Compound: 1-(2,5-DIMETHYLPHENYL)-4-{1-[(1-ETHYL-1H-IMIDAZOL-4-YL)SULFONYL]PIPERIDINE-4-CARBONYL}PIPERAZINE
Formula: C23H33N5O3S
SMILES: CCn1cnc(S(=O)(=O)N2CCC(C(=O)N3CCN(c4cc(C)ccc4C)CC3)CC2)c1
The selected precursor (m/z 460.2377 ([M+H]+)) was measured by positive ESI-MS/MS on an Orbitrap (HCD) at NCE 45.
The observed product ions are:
peak_mz, abundance
188.0485, 100
242.0956, 92
191.1539, 57
270.0906, 33
177.0324, 31
145.0426, 28
143.0269, 16
176.0485, 16
82.0647, 15
110.0595, 14
127.0320, 13
67.0538, 8
189.1382, 6
83.0724, 5
161.0379, 5
112.0752, 5
148.1113, 5
